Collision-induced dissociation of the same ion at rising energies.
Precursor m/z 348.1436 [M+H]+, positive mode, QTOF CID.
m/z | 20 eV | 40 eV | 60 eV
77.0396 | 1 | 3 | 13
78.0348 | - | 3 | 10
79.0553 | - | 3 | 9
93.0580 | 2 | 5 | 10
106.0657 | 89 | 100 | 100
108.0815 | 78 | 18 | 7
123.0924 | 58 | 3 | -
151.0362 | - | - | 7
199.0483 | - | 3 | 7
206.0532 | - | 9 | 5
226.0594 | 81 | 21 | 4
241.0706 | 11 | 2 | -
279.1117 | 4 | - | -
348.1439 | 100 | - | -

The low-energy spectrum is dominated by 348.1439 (C17H17F3N5+), the high-energy spectrum by 106.0657 (C7H8N+).
1. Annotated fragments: 241.0706 C10H8F3N4+; 226.0594 C10H7F3N3+; 123.0924 C7H11N2+; 108.0815 C7H10N+; 106.0657 C7H8N+; 78.0348 C5H4N+; 77.0396 C6H5+
2. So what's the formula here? C17H16F3N5
3. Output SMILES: c1cc(C(NCc2cccnc2C)c2nnc[nH]2)cc(C(F)(F)F)c1
